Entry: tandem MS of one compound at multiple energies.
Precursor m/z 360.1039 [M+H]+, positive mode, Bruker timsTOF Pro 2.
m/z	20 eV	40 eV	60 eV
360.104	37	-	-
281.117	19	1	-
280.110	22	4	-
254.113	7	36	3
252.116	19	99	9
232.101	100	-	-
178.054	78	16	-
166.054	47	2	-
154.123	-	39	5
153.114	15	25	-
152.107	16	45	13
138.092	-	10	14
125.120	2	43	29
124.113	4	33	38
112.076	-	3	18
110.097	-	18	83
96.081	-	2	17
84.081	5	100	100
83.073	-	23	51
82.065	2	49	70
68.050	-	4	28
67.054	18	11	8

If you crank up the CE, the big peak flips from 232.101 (C10H18NO3S+) to 84.081 (C5H10N+).
Question: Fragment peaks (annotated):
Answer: 280.110 C15H19ClNO2+; 252.116 C14H19ClNO+; 232.101 C10H18NO3S+; 178.054 C6H12NO3S+; 166.054 C5H12NO3S+; 154.123 C9H16NO+; 153.114 C9H15NO+; 152.107 C9H14NO+
Question: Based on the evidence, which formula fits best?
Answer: C16H22ClNO4S
Question: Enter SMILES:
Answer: CC(C)(C(=O)N1CCC(Oc2ccccc2Cl)CC1)S(C)(=O)=O
